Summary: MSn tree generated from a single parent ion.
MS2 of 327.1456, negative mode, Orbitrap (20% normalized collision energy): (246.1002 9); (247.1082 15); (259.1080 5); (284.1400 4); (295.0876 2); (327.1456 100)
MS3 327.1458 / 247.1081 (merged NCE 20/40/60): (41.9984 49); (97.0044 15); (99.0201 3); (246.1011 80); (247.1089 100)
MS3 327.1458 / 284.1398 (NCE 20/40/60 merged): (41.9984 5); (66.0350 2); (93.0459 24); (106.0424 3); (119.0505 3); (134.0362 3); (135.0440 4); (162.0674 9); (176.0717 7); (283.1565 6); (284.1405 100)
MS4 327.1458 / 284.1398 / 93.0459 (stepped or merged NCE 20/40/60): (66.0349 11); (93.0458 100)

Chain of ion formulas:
C17H19N4O3-, minus C4H4N2 gives C13H15N2O3-
C17H19N4O3-, minus CHNO gives C16H18N3O2-, minus C11H13NO2 gives C5H5N2-
Question: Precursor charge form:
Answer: [M-H]-
Question: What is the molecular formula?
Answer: C17H20N4O3
Question: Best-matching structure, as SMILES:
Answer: COc1cccc(CCCN2C(=O)NC(Cc3cnc[nH]3)C2=O)c1
